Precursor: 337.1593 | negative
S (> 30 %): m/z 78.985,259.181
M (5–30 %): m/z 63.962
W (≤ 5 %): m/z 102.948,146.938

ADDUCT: [M-H]-
FORMULA: C17H26N2O3S
FRAGMENTS: 259.181 C16H23N2O-; 78.985 CH3O2S-; 63.962 O2S-
RDBE: 6
SMILES: C1(N(CC(=O)NC(C)c2ccccc2)S(C)(=O)=O)CCCCC1
INSTRUMENT: Orbitrap ID-X
COLLISION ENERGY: 30% (normalized)
